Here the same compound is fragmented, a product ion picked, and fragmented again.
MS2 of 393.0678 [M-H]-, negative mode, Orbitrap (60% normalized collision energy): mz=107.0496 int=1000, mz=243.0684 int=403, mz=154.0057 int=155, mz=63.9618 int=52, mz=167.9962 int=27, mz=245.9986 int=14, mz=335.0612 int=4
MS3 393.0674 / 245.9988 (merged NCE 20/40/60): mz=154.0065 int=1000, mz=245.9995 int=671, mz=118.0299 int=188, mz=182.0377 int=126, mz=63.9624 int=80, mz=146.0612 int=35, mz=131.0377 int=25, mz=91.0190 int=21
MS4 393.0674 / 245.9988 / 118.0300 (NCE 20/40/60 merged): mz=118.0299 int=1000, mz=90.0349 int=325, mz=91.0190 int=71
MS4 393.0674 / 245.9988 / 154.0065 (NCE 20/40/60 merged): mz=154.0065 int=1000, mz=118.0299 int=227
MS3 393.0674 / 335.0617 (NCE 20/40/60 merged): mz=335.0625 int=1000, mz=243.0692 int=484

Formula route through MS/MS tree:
C18H18ClN2O4S-, minus C2H2O2 gives C16H16ClN2O2S-
Formula	C18H19ClN2O4S
Smiles	C(Oc1cccc(C)c1)C(=O)Nc1ccc(Cl)c(N2CCCS2(=O)=O)c1
